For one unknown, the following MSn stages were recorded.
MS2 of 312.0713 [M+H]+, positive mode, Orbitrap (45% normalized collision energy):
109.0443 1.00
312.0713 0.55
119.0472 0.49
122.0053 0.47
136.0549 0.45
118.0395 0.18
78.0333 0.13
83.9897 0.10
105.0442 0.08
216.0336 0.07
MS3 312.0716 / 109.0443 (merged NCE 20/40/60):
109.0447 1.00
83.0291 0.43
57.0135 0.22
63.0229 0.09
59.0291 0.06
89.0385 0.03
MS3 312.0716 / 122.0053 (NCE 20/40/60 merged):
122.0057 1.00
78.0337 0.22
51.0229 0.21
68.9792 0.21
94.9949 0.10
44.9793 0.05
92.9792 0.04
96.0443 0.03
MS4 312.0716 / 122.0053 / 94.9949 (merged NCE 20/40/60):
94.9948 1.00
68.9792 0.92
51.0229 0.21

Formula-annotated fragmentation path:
C15H11FN5S+, minus C8H5N5S gives C7H6F+
Question: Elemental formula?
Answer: C15H10FN5S
Question: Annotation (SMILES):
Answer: Fc1ccccc1Cc1nnc2sc(-c3cccnc3)nn12
